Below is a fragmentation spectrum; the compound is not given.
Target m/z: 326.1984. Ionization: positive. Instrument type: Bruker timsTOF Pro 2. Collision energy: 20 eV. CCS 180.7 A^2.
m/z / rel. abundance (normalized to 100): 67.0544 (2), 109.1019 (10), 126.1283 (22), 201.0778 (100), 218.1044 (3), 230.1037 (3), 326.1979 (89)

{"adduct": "[M+H]+", "formula": "C18H23N5O", "smiles": "O=C(NCc1cccc(-n2cncn2)c1)NCC(C1CC1)C1CC1"}
